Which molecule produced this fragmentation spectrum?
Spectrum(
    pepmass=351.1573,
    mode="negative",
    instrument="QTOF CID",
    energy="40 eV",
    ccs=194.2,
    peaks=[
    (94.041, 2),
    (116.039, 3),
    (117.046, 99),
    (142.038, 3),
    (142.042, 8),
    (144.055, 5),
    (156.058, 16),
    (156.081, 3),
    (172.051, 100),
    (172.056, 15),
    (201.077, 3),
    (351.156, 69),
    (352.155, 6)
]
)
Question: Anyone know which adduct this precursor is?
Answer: [M-H]-
Question: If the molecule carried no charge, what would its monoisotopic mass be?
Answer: 352.1648
Question: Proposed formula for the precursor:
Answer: C18H19N6O2-
Question: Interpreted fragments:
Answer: 156.058 C9H6N3-; 142.042 C8H4N3-; 117.046 C7H5N2-
Question: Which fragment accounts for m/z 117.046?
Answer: C7H5N2-
Question: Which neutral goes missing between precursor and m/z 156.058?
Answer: C9H13N3O2
Question: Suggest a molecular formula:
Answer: C18H20N6O2
Question: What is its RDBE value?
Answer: 12
Question: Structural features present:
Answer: amide, methoxy, aniline nitrogen, benzene ring, pyrrolidine, imidazole, pyrimidine
Question: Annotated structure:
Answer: COC1CC(CNC(=O)c2ccc3[nH]cnc3c2)N(c2ccncn2)C1
